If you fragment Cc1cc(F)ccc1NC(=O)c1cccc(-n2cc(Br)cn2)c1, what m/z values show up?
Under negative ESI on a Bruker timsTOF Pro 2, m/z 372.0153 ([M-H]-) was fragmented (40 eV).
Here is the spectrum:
>30%: 78.920 [Br-], 144.940 [C3H2BrN2-], 150.036 [C8H5FNO-], 220.972 [C9H6BrN2-]
5-30%: 193.961, 354.006 [C17H10BrFN3-], 372.016 [C17H12BrFN3O-]
<5%: 345.002
Ion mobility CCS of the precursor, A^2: 181.0
